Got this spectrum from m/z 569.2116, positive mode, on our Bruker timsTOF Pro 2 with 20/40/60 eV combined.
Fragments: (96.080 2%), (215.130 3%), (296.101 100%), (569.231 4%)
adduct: [2M+Na]+
formula: C14H15N3O3
fragments: 296.101 C14H15N3NaO3+
smiles: O=C(O)C1CCN(C(=O)Cn2ncc3ccccc32)C1
name: 1-[2-(1H-indazol-1-yl)acetyl]pyrrolidine-3-carboxylic acid
